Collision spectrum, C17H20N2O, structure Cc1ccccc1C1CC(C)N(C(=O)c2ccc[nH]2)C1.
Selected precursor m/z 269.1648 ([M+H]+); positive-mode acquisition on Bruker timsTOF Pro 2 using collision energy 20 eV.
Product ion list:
strong (>30%): 159.117 [C12H15+] 176.144 [C12H18N+] 269.166 [C17H21N2O+]
medium (5-30%): 94.029 [C5H4NO+] 119.050 160.076 [C10H10NO+] 202.123 [C13H16NO+]
weak (<5%): 105.070 [C8H9+] 131.086 [C10H11+]
CCS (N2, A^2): 166.9
